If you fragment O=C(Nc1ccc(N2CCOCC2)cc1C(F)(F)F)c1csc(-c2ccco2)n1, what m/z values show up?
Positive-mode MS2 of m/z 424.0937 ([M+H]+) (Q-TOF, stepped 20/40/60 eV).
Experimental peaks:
106.0291 (0.32); 124.0222 (0.04); 150.0013 (0.10) (C7H4NOS+); 152.0169 (0.06) (C7H6NOS+); 177.9964 (0.87)
179.9937 (0.06); 199.0611 (0.02); 215.0793 (0.08) (C10H10F3N2+); 229.0590 (0.12) (C10H8F3N2O+); 246.0974 (0.02)
273.0847 (0.04) (C12H12F3N2O2+); 340.0527 (0.02); 380.0669 (0.05) (C17H13F3N3O2S+); 384.0814 (0.12) (C19H15FN3O3S+); 406.0835 (0.03) (C19H15F3N3O2S+)
424.0946 (1.00) (C19H17F3N3O3S+)
